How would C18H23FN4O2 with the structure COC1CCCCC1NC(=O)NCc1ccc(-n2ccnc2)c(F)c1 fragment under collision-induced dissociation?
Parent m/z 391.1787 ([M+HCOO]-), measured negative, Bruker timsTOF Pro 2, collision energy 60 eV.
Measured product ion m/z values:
91.0314 6, 141.0420 8, 141.0461 49, 161.0511 100
